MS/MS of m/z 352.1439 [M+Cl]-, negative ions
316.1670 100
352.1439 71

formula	C17H23N3O3
smiles	CNC(=O)c1cccc(NC(=O)C2(N3CCOCC3)CCC2)c1
instrument	Orbitrap ID-X
collision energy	15% (normalized)
